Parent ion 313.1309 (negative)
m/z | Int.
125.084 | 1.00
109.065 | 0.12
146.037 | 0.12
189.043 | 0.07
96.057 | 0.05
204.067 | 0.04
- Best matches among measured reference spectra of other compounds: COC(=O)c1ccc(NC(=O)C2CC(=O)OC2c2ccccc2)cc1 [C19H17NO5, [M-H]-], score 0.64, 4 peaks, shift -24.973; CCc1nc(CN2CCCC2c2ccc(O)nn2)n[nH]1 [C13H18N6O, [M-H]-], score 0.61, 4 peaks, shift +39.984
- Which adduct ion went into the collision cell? [M-H]-
- So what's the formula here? C16H18N4O3
- Which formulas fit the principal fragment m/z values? 204.067 C11H10NO3-; 125.084 C5H9N4-; 96.057 C4H6N3-
- What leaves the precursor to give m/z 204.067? C5H7N3
- Structure, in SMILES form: CCc1nc(CNC(=O)Cc2coc3cc(OC)ccc23)n[nH]1
- Instrument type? Bruker timsTOF Pro 2
- Collision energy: 40 eV
- Collision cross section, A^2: 182.0
